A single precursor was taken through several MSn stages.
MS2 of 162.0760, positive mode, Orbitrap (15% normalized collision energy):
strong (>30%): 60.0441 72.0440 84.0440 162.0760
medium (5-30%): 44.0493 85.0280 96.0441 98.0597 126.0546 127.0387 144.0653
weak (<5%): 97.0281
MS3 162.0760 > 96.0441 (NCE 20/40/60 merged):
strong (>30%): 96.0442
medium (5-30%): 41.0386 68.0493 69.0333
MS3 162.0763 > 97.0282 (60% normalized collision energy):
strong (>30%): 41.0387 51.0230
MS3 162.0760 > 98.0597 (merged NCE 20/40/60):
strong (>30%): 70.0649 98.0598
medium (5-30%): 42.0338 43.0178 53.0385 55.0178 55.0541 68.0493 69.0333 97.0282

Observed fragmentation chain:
C6H12NO4+ -(CH6O3)-> C5H6NO+
C6H12NO4+ -(CH7NO2)-> C5H5O2+
C6H12NO4+ -(CH4O3)-> C5H8NO+
ADDUCT	[M+H-H2O]+
FORMULA	C6H13NO5
NP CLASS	Carbohydrates; Aminosugars and aminoglycosides; Aminosugars
NAME	(2R,3R,4S,5R)-2-amino-3,4,5,6-tetrahydroxyhexanal
SMILES	NC(C=O)C(O)C(O)C(O)CO
